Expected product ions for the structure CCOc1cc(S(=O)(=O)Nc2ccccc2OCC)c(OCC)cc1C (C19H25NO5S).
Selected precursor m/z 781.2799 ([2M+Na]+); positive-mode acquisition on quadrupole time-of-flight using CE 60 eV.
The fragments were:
402.1355 (100, C19H25NNaO5S+), 159.0662 (76), 130.0268 (14, C6H5NNaO+), 174.0662 (12, C9H11NaO2+), 344.0568 (4, C15H15NNaO5S+), 144.0433 (2)
